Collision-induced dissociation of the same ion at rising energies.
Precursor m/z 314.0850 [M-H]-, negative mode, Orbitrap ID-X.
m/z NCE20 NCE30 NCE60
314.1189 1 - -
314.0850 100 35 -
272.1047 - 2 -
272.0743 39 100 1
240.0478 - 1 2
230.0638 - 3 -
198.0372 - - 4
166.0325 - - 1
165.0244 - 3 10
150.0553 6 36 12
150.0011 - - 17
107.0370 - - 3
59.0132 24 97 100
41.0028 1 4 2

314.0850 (C17H16NO3S-) is most intense at low collision energy but is overtaken by 59.0132 (C2H3O2-) at high collision energy.
{"fragments": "272.0743 C15H14NO2S-; 165.0244 C8H7NOS-; 150.0011 C7H4NOS-; 59.0132 C2H3O2-", "formula": "C17H17NO3S", "smiles": "CC(=O)Nc1ccc(Sc2ccccc2COC(C)=O)cc1", "name": "2-{[4-(acetylamino)phenyl]sulfanyl}benzyl acetate"}
